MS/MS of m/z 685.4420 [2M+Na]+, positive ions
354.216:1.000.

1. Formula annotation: C19H29N3O2
2. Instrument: Bruker timsTOF Pro 2
3. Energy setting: 20/40/60 eV combined
4. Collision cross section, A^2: 257.5
